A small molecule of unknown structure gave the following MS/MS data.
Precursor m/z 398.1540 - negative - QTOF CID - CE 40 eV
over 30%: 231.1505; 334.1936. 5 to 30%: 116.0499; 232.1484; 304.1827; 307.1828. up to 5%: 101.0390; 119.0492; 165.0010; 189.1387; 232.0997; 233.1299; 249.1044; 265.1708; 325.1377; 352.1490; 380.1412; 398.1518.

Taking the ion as [M-H]-, the neutral mass is 398.1540 + 1.0073 = 399.1613 Da.
Of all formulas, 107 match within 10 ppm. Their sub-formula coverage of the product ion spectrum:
C11H23F2N9O3S 0.0 ppm, 100%
C21H25N3O3S -1.0 ppm, 100%
C12H27FN7O3PS -1.2 ppm, 100%
C15H26N7O2PS +1.6 ppm, 100%
Result: C21H25N3O3S (-1.0 ppm, RDBE 11). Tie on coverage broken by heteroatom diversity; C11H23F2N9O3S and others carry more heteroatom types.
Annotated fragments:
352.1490 C20H22N3OS-, loss of CH2O2
334.1936 C21H24N3O-, loss of sulfur dioxide (O2S)
307.1828 C20H23N2O-, loss of CHNO2S
304.1827 C20H22N3-, loss of CH2O3S
265.1708 C18H21N2-, loss of C3H3NO3S
231.1505 C14H19N2O-, loss of C7H5NO2S
189.1387 C12H17N2-, loss of C9H7NO3S
116.0499 C8H6N-, loss of C13H18N2O3S
Final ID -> CCN1CCN(c2ccc(C(=O)NC3CS(=O)(=O)c4ccccc43)cc2)CC1 | C21H25N3O3S
